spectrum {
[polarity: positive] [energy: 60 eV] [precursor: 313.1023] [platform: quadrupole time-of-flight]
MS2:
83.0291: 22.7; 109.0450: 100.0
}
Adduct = [M+H]+
Formula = C14H17FN2O3S
Fragments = 109.0450 C7H6F+
Diagnostic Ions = 109.0450 = fluorobenzyl
Rdbe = 7
Smiles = CC(C)(C)c1nc(CS(=O)(=O)Cc2ccc(F)cc2)no1
